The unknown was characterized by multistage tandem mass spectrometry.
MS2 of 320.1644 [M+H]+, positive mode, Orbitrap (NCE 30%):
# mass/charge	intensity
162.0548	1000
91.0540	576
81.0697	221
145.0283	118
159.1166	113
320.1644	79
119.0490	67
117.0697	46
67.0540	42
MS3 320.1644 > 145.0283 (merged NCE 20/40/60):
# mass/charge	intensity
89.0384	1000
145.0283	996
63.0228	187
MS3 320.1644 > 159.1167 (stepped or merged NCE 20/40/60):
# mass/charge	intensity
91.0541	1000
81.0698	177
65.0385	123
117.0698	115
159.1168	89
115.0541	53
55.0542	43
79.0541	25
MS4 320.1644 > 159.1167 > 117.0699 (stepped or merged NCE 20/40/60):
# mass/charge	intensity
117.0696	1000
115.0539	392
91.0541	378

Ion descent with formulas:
C21H22NO2+ -(C12H17N)-> C9H5O2+
C21H22NO2+ -(C9H7NO2)-> C12H15+ -(C3H6)-> C9H9+
Question: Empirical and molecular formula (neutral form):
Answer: C21H21NO2
Question: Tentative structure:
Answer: O=C(NCC1(c2ccccc2)CCCC1)c1cc2ccccc2o1
